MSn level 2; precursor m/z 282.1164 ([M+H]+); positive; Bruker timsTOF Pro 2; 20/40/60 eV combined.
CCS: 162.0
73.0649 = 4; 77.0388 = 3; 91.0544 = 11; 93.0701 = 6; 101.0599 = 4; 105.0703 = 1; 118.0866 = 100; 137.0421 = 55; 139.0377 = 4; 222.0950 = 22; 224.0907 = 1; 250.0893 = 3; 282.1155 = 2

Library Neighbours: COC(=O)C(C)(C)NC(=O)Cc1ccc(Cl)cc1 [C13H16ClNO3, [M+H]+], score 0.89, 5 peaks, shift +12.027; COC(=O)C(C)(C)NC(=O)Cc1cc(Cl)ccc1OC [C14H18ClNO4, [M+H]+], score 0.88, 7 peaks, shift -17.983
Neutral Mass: 281.1086
Candidate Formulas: C14H19NO3S (+2.0 ppm), C10H18F2N3O2P (-4.8 ppm), C8H20N5O2PS (+5.7 ppm), C14H16FNO4 (+9.9 ppm); 19 CHNOPSFCl formulas within 10 ppm
Formula: C14H19NO3S
Precursor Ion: C14H20NO3S+
Fragments: 222.0950 C12H16NOS+, 137.0421 C8H9S+, 118.0866 C5H12NO2+, 93.0701 C7H9+, 91.0544 C7H7+
Smiles: COC(=O)C(C)(C)NC(=O)CSc1ccc(C)cc1
